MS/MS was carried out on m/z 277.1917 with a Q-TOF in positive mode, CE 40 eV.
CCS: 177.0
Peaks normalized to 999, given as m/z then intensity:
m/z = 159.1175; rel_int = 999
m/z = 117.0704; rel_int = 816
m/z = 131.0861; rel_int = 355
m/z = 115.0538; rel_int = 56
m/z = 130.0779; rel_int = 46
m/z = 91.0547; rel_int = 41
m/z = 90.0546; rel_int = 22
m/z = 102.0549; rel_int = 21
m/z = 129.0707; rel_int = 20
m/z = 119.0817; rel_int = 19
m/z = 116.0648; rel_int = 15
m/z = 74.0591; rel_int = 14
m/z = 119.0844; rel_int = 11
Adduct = [M+H]+
Neutral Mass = 276.1838
Precursor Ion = C16H25N2O2+
Fragments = 159.1175 C12H15+, 131.0861 C10H11+, 130.0779 C10H10+, 117.0704 C9H9+, 115.0538 C9H7+, 91.0547 C7H7+
Diagnostic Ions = 91.0547 = benzyl/tropylium
Formula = C16H24N2O2
Rdbe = 6
Groups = amide; methoxy; primary amine; benzene ring
Smiles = COC(CN)C(=O)NC(C)c1ccc2c(c1)CCCC2
